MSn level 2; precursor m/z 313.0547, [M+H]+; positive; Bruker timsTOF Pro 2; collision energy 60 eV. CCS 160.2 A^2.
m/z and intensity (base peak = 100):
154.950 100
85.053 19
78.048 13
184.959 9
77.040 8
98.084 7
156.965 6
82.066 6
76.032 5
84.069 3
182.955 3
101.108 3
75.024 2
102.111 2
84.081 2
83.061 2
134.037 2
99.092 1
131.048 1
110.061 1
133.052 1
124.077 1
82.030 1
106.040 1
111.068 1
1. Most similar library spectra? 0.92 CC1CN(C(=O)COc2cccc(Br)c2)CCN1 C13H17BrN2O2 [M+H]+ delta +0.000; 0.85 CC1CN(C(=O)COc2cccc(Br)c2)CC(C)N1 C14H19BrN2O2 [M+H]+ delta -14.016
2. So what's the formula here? C13H17BrN2O2
3. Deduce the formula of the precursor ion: C13H18BrN2O2+
4. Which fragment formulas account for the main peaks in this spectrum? 184.959 C7H6BrO+; 154.950 C6H4Br+; 85.053 C4H7NO+; 78.048 C6H6+; 77.040 C6H5+
5. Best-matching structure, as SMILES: CC1CNCCN1C(=O)COc1cccc(Br)c1
